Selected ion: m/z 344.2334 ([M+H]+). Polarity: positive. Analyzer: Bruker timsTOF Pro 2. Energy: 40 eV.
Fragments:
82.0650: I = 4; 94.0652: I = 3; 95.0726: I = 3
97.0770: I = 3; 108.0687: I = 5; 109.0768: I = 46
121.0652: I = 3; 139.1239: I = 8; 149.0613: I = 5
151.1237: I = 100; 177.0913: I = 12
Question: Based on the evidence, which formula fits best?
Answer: C20H29N3O2
Question: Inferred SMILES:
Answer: c1c(OCC)ccc2c1C(NCc1c(C)nn(CCC)c1C)CCO2
Question: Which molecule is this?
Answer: N-[(3,5-dimethyl-1-propyl-1H-pyrazol-4-yl)methyl]-6-ethoxy-3,4-dihydro-2H-1-benzopyran-4-amine
